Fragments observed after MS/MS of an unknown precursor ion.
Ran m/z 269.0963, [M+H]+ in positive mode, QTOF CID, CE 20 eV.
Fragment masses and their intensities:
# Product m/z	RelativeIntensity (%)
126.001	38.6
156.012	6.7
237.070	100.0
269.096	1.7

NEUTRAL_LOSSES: CH4O (methanol) to 237.070
Write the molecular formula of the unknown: C12H16N2O3S
Inferred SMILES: COCc1ncsc1C(=O)N1CCOCC12CC2
